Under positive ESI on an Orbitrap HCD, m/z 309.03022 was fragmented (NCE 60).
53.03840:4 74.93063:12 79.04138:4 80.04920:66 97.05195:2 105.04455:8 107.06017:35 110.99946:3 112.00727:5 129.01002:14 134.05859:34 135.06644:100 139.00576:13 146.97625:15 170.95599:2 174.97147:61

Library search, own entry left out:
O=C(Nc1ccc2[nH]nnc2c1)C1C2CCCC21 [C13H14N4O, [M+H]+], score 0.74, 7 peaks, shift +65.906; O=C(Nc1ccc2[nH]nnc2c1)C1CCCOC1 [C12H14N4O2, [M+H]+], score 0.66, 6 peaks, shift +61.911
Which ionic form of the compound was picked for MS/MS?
[M+H]+
Neutral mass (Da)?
308.0232
Give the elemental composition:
C13H10Cl2N4O
Assign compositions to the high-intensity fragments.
174.97147 C7H5Cl2O+, 146.97625 C6H5Cl2+, 135.06644 C6H7N4+, 134.05859 C6H6N4+, 129.01002 C6H6ClO+, 112.00727 C6H5Cl+, 110.99946 C6H4Cl+
If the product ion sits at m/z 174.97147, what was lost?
C6H6N4
What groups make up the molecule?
phenol; aniline nitrogen; benzene ring; aryl chloride
Structure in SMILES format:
[nH]1nc2ccc(NCc3cc(Cl)cc(Cl)c3O)cc2n1
